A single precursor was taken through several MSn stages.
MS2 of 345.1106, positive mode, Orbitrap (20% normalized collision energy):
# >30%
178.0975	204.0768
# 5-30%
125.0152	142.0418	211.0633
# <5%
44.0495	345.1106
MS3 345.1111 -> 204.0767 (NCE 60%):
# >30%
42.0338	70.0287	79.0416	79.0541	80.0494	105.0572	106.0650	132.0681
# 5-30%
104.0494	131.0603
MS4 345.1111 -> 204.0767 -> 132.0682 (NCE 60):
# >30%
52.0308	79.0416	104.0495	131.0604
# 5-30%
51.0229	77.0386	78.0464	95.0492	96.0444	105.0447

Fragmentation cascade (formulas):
C17H18ClN4O2+ -(C7H8ClN)-> C10H10N3O2+ -(C2H2NO2)-> C8H8N2+
Adduct	[M+H]+
Formula	C17H17ClN4O2
Smiles	O=C(NCCn1cc(-c2ccoc2)cn1)NCc1ccc(Cl)cc1
